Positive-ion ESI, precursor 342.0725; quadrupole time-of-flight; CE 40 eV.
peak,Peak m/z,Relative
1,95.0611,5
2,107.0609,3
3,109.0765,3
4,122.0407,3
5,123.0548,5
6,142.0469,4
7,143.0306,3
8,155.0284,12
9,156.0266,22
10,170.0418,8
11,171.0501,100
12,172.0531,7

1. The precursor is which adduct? [M+H]+
2. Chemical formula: C14H13F2N3O3S
3. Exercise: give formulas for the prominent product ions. 170.0418 C8H6F2NO+, 156.0266 C7H4F2NO+, 142.0469 C7H6F2N+
4. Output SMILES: O=S(=O)(c1cnc2n1CCC2)N1CCOc2c1ccc(F)c2F
